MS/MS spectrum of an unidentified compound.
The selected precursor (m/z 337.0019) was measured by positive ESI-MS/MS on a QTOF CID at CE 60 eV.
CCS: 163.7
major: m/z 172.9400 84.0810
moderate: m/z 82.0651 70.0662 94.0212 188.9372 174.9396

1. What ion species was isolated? [M+H]+
2. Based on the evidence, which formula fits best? C11H14BrFN2O2S
3. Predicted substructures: secondary amine; sulfonamide; benzene ring; pyrrolidine; aryl fluoride; aryl bromide
4. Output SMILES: O=S(=O)(NCC1CCCN1)c1ccc(F)cc1Br
